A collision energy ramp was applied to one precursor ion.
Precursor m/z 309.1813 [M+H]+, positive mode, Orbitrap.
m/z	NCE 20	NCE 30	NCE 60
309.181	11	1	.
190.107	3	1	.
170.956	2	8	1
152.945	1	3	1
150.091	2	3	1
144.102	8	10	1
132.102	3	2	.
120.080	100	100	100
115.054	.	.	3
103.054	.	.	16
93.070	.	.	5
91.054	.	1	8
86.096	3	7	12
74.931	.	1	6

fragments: 120.080 C8H10N+, 103.054 C8H7+, 86.096 C5H12N+
formula: C16H24N2O4
smiles: C(N)(Cc1ccccc1)C(O)C(=O)NC(CC(C)C)C(=O)O
name: Bestatin
